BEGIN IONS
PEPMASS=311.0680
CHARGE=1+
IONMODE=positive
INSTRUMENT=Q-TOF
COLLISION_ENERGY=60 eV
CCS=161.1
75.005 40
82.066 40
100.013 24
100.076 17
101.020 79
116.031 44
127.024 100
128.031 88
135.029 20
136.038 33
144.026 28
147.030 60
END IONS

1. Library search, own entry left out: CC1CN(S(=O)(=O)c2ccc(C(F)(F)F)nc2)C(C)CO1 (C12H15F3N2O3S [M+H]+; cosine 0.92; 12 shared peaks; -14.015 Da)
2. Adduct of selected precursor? [M+H]+
3. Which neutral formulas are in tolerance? C7H17Cl2FN4O4 (-1.2 ppm), C11H13F3N2O3S (+2.7 ppm), C11H16FO7P (-3.4 ppm), C13H14N2O5S (-5.2 ppm), C7H13F3N2O8 (-5.4 ppm); 76 CHNOPSFCl formulas within 10 ppm
4. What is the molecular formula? C11H13F3N2O3S
5. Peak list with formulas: 100.076 C5H10NO+; 82.066 C5H8N+
6. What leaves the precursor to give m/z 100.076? C6H4F3NO2S
7. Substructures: alcohol, sulfonamide, pyridine, piperidine, trifluoromethyl
8. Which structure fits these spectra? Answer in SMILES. O=S(=O)(c1ccc(C(F)(F)F)nc1)N1CCCC(O)C1
